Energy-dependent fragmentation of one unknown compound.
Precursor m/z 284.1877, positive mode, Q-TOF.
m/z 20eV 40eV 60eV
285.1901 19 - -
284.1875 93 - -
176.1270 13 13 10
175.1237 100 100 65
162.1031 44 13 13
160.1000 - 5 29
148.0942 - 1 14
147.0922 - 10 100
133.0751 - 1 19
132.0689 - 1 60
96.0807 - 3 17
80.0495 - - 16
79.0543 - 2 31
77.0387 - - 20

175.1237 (C11H15N2+) rules the low-energy spectrum, and 147.0922 (C9H11N2+) rules the high-energy one.
1. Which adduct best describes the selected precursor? [M+H]+
2. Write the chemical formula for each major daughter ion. 175.1237 C11H15N2+; 162.1031 C9H12N3+; 160.1000 C10H12N2+; 147.0922 C9H11N2+; 132.0689 C8H8N2+
3. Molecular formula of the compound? C16H21N5
4. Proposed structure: Cc1cc(N2CCCC2c2nc3c([nH]2)CCCC3)ncn1
